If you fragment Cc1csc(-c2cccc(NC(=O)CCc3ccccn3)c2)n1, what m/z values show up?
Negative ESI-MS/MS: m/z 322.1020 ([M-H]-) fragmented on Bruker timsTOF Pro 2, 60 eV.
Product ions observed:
strong (>30%): 117.045
medium (5-30%): 117.056 157.041 189.049
weak (<5%): 156.032
Ion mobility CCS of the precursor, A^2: 185.0
